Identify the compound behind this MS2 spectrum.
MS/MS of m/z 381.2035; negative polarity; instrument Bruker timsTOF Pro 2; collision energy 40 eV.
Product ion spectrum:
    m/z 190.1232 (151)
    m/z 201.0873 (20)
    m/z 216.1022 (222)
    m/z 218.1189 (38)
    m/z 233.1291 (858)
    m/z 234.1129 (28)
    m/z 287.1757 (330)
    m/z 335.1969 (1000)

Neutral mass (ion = [M+HCOO]-): 381.2035 - 44.9982 = 336.2053 Da.
formula_candidates=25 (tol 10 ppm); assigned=C18H28N2O4; error=+1.2 ppm; rdbe=6
Fragment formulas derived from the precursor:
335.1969 C18H27N2O4-, loss of formic acid from the adduct (CH2O2)
287.1757 C17H23N2O2-, loss of C2H6O4
233.1291 C13H17N2O2-, loss of C6H12O4
216.1022 C13H14NO2-, loss of C6H15NO4
190.1232 C12H16NO-, loss of C7H13NO5
Structure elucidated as CC(C)(C)c1ccc(C(=O)NCC(=O)NCC(C)(CO)CO)cc1; its formula is C18H28N2O4.
